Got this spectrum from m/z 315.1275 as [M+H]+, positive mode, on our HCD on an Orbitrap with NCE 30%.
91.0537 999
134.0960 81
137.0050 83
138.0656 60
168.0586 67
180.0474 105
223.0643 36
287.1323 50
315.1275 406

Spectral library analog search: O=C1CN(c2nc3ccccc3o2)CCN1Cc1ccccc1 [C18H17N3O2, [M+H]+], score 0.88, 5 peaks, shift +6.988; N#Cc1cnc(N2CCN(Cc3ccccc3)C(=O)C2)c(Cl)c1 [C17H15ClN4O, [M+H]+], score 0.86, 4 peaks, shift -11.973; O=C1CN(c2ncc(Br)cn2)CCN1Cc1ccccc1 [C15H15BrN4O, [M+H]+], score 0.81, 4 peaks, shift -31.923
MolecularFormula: C16H18N4OS
Annotate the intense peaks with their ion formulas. 287.1323 C15H19N4S+; 223.0643 C9H11N4OS+; 168.0586 C7H10N3S+; 134.0960 C9H12N+; 91.0537 C7H7+
What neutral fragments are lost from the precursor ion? CO (carbon monoxide) to 287.1323; C7H8 (toluene) to 223.0643
Structure, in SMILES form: O=C1CN(c2nnc(C3CC3)s2)CCN1Cc1ccccc1
